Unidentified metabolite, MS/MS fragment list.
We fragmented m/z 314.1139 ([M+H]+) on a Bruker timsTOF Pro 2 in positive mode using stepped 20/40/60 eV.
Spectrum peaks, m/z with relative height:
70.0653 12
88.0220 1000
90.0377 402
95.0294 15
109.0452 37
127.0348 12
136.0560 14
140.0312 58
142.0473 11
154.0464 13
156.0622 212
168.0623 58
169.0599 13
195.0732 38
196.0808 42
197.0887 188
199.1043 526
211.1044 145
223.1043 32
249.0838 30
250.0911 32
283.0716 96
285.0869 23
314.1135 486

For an [M+H]+ ion, the uncharged species has mass 314.1139 - 1.0073 = 313.1066 Da.
Candidate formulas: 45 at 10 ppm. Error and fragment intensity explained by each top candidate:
C9H15N9O2S -1.0 ppm, 98%
C14H17F2N3OS +1.9 ppm, 100%
C11H24ClN3OS2 +5.4 ppm, 97%
C10H24N3O2PS2 +6.0 ppm, 97%
C7H14F3N9S +6.8 ppm, 100%
Fragments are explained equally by C14H17F2N3OS and C7H14F3N9S; identified formula C14H17F2N3OS (+1.9 ppm, RDBE 7).
Explained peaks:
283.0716 C13H13F2N2OS+, loss of CH5N
211.1044 C11H13F2N2+, loss of C3H5NOS
199.1043 C10H13F2N2+, loss of C4H5NOS
197.0887 C10H11F2N2+, loss of C4H7NOS
156.0622 C8H8F2N+, loss of C6H10N2OS
90.0377 C3H8NS+, loss of C11H10F2N2O
88.0220 C3H6NS+, loss of C11H12F2N2O
Fragment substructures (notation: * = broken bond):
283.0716 *SCC(*)C(=O)N1CCN(c2cc(F)ccc2F)CC1
199.1043 *N1CCN(c2cc(F)ccc2F)CC1
197.0887 *N1CCN(c2cc(F)ccc2F)CC1
90.0377 *C1CSCN1
Final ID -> O=C(C1CSCN1)N1CCN(c2cc(F)ccc2F)CC1 | C14H17F2N3OS
